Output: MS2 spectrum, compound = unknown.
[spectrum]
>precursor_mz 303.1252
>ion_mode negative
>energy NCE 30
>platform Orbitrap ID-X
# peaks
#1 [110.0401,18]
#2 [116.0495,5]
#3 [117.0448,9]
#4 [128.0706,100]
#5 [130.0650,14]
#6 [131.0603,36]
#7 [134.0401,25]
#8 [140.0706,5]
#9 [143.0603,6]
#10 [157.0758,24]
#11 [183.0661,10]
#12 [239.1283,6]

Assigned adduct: [M-H]-. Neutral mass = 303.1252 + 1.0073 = 304.1325 Da.
We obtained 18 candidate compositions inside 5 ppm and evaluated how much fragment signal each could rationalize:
C10H20N6O3S +2.4 ppm, 72%
C15H17FN4O2 -3.5 ppm, 100%
C8H22FN4O5P +4.2 ppm, 60%
Fragment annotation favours C15H17FN4O2, with a -3.5 ppm error and RDBE of 9.
Breaking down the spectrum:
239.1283 C14H15N4-, loss of CHFO2
183.0661 C10H7N4-, loss of C5H9FO2
143.0603 C9H7N2-, loss of C6H9FN2O2
140.0706 C7H10NO2-, loss of C8H6FN3
Q: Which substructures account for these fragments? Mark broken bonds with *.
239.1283 *c1ccccc1-n1nncc1CN1CCC(*)CC1
140.0706 *CN1CCC(C(=O)O)CC1
The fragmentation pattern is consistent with O=C(O)C1CCN(Cc2cnnn2-c2ccccc2F)CC1, formula C15H17FN4O2.
Q: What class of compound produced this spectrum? Triazoles
